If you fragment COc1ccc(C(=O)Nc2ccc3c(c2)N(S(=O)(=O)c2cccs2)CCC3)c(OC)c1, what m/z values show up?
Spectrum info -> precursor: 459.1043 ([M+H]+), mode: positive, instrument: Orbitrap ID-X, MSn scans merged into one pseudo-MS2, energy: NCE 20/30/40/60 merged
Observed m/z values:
| Mass | Relative | Annotation |
| :--- | :--- | :--- |
| 51.023 | 10 |  |
| 77.038 | 11 | C6H5+ |
| 79.018 | 19 |  |
| 92.026 | 12 | C6H4O+ |
| 95.049 | 6 | C6H7O+ |
| 107.013 | 21 |  |
| 122.036 | 29 | C7H6O2+ |
| 135.044 | 6 | C8H7O2+ |
| 165.055 | 100 | C9H9O3+ |
| 311.139 | 8 | C18H19N2O3+ |
| 312.147 | 6 | C18H20N2O3+ |
| 459.104 | 24 | C22H23N2O5S2+ |
